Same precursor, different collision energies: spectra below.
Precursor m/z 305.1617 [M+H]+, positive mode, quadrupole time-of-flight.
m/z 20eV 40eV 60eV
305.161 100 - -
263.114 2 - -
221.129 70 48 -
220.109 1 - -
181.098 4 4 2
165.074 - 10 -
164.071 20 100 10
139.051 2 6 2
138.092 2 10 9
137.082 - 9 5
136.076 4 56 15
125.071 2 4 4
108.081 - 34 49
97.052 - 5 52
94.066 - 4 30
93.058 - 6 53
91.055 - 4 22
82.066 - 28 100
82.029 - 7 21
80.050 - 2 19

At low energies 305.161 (C15H21N4O3+) dominates the spectrum; 82.066 (C5H8N+) does so at high energies.
Empirical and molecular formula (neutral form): C15H20N4O3
Propose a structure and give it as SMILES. Cc1noc(C(C)(C)NC(=O)c2oc(CC3CC3)nc2C)n1
Compound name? 2-(cyclopropylmethyl)-4-methyl-N-[2-(3-methyl-1,2,4-oxadiazol-5-yl)propan-2-yl]-1,3-oxazole-5-carboxamide
